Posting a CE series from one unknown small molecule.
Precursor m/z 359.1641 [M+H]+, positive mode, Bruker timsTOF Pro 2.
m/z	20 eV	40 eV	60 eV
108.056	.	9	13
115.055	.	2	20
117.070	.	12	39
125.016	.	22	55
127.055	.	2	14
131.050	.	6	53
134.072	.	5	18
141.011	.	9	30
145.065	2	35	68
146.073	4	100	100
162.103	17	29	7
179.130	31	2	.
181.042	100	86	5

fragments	181.042 C10H10ClO+, 179.130 C9H15N4+, 162.103 C9H12N3+, 145.065 C10H9O+, 141.011 C7H6ClO+, 134.072 C7H8N3+, 131.050 C9H7O+, 127.055 C10H7+
formula	C19H23ClN4O
smiles	C1CN(c2ncccn2)CCC1NC1CCCOc2c(Cl)cccc21
